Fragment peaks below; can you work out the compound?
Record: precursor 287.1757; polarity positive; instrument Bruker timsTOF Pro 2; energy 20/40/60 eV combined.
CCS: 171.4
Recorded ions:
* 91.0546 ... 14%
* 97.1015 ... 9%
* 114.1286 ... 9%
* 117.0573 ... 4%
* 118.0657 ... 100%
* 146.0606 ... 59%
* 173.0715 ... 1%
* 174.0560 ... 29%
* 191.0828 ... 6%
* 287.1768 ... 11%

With [M+H-H2O]+ as the ion type, we get M = 287.1757 + 17.0033 = 304.1790.
Mass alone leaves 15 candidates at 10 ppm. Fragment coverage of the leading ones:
C17H24N2O3 +1.0 ppm, 100%
C10H24N8OS -1.3 ppm, 74%
C13H20N8O +9.8 ppm, 59%
Top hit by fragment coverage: C17H24N2O3 [+1.0 ppm, RDBE 7]
Explained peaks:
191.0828 C10H11N2O2+, loss of C7H12
174.0560 C10H8NO2+, loss of C7H15N
146.0606 C9H8NO+, loss of C8H15NO
118.0657 C8H8N+, loss of C9H15NO2
117.0573 C8H7N+, loss of C9H16NO2
The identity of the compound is C(NC(=O)COCC1CC1)c1ccnc(OC2CCCC2)c1, formula C17H24N2O3.
